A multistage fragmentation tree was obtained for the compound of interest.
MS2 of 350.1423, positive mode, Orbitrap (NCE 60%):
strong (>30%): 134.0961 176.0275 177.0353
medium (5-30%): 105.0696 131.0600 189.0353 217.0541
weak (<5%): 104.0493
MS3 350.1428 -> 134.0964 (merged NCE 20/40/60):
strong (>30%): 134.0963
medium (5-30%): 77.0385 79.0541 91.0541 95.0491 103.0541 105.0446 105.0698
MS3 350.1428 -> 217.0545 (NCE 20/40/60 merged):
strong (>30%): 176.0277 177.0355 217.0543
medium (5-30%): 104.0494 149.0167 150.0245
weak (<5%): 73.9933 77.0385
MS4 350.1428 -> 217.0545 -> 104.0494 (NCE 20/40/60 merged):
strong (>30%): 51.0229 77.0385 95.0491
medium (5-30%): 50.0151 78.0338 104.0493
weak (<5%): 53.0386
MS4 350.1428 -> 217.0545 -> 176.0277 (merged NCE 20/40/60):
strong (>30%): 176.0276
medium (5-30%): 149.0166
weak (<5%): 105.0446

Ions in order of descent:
C19H20N5S+ -(C10H8N4S)-> C9H12N+
C19H20N5S+ -(C9H11N)-> C10H9N4S+ -(C3H3N3S)-> C7H6N+
C19H20N5S+ -(C9H11N)-> C10H9N4S+ -(C2H3N)-> C8H6N3S+
1. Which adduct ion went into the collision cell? [M+H]+
2. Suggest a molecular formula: C19H19N5S
3. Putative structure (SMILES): Cc1ccc(NCc2nnc(SCC#N)n2-c2ccccc2)c(C)c1
